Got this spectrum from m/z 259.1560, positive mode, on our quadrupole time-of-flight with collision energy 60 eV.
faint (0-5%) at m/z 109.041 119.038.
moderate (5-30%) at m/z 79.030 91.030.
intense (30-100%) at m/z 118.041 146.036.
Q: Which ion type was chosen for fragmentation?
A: [M+H]+
Q: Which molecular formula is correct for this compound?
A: C14H18N4O
Q: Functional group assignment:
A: amide, pyrazole, pyrimidine
Q: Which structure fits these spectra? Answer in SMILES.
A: CC1CCCCC1NC(=O)c1cnn2cccnc12
